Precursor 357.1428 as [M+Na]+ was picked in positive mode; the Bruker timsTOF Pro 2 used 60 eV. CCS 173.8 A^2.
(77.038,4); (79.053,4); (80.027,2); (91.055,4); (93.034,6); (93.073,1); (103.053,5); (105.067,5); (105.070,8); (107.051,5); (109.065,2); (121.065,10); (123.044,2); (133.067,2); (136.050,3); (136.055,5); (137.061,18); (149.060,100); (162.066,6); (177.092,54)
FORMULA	C17H22N2O5
FRAGMENTS	177.092 C11H13O2+, 149.060 C9H9O2+, 137.061 C8H9O2+
RDBE	8
GROUPS	amide; carbamate; benzene ring
SMILES	CC(C)(NC(=O)CCN1CCOC1=O)c1ccc2c(c1)OCCO2
